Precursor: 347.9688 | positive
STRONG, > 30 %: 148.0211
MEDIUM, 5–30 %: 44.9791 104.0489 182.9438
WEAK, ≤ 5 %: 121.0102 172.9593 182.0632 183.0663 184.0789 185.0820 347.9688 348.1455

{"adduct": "[M+H]+", "formula": "C15H10BrNO2S", "smiles": "O=C(OCc1nc2ccccc2s1)c1cccc(Br)c1", "instrument": "Orbitrap ID-X", "collision_energy": "merged NCE 20/30/60"}
